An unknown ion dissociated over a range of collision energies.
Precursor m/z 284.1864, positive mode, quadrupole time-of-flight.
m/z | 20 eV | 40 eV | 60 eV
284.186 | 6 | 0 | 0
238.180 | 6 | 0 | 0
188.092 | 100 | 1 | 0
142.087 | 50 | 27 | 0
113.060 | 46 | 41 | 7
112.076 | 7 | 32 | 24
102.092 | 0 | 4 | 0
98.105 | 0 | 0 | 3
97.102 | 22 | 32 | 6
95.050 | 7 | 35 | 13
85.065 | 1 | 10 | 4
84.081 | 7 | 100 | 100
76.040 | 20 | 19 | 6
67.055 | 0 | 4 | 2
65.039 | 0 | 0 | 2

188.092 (C8H14NO4+) dominates at low energy and 84.081 (C5H10N+) at high energy.
{"adduct": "[M+H]+", "fragments": "188.092 C8H14NO4+, 142.087 C7H12NO2+, 113.060 C6H9O2+, 112.076 C6H10NO+, 97.102 C7H13+, 95.050 C6H7O+, 84.081 C5H10N+, 76.040 C2H6NO2+", "formula": "C15H25NO4", "smiles": "CC1CCC(OCC(=O)NC(C)(C(=O)O)C2CC2)CC1"}
